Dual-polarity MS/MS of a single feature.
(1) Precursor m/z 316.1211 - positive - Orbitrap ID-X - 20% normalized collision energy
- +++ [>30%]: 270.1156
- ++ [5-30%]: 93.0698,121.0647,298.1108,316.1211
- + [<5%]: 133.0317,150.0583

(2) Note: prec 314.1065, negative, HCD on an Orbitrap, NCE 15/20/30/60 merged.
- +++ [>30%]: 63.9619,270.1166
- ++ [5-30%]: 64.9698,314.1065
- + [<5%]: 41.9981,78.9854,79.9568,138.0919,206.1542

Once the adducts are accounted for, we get 315.1138 from 316.1211 as [M+H]+, 315.1138 from 314.1065 as [M-H]-.
Anyone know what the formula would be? C14H21NO5S. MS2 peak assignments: from the [M+H]+ precursor, 298.1108 C14H20NO4S+; 270.1156 C13H20NO3S+; 133.0317 C5H9O2S+; 121.0647 C8H9O+; 93.0698 C7H9+. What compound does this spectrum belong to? 2-{[(1,1-dioxo-1lambda6-thiolan-3-yl)methyl]carbamoyl}spiro[3.3]heptane-2-carboxylic acid. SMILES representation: O=C(O)C1(C(=O)NCC2CCS(=O)(=O)C2)CC2(CCC2)C1.
